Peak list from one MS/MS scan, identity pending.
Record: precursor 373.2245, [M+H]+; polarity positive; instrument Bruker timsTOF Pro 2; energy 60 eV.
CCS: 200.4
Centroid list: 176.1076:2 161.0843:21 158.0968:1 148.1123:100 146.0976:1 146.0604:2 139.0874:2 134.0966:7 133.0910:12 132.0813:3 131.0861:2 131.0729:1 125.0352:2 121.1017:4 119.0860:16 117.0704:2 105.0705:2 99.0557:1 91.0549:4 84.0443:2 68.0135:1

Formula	C20H28N4O3
Smiles	Cc1cc(C)c(NC(=O)CN(C)CC(=O)Nc2cc(C(C)C)no2)c(C)c1
